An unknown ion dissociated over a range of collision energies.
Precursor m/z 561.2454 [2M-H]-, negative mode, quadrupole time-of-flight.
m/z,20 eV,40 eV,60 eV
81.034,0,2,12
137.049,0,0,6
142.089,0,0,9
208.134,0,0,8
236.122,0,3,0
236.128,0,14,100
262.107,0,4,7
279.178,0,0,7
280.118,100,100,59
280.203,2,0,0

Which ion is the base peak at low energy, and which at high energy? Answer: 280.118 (C14H18NO5-) and 236.128 (C13H18NO3-), respectively.
Provide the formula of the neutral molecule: C14H19NO5. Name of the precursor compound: 2-(4-{[(2-methylfuran-3-yl)formamido]methyl}oxan-4-yl)acetic acid. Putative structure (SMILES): Cc1occc1C(=O)NCC1(CC(=O)O)CCOCC1.
